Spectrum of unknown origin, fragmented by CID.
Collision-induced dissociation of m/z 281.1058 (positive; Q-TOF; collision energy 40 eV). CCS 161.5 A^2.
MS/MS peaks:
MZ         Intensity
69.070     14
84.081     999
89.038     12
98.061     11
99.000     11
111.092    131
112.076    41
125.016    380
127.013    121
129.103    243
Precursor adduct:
[M+H]+
Determine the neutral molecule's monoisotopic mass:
280.0979
Can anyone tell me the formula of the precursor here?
C14H18ClN2O2+
Annotate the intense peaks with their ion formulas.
129.103 C6H13N2O+, 125.016 C7H6Cl+, 84.081 C5H10N+
Q: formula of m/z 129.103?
C6H13N2O+
Single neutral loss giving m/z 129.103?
C8H5ClO
Indicative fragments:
125.016 = chlorobenzyl; 84.081 = tetrahydropyridinium (piperidine type)
Molecular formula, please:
C14H17ClN2O2
Hydrogen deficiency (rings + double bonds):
7
Anyone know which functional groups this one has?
amide, lactam, benzene ring, aryl chloride
Putative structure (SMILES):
CC1CCNC(=O)C1NC(=O)Cc1cccc(Cl)c1
